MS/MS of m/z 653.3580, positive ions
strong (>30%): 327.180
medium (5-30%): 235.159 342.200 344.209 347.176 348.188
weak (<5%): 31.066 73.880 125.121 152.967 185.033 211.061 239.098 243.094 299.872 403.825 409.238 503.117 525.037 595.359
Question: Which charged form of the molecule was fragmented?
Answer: [2M+H]+
Question: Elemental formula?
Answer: C18H22N4O2
Question: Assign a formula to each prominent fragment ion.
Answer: 327.180 C18H23N4O2+
Question: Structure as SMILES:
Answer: N1(c2cc(C3CC3)n[nH]2)CCN(C(=O)c2ccc(OC)cc2)CC1
Question: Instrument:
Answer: Bruker timsTOF Pro 2
Question: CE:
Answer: 20/40/60 eV combined
Question: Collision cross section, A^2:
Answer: 246.3
